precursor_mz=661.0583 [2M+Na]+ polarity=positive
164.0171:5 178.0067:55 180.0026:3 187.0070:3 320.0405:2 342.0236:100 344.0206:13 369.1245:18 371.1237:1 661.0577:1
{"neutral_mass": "319.0337", "formula": "C15H13NO3S2", "precursor_ion": "C30H26N2NaO6S4+", "name": "2-[(2-methoxybenzenesulfinyl)methyl]-5-(thiophen-2-yl)-1,3-oxazole", "smiles": "COc1ccccc1S(=O)Cc1ncc(-c2cccs2)o1", "instrument": "Bruker timsTOF Pro 2", "collision_energy": "stepped 20/40/60 eV", "ccs": "249.5"}
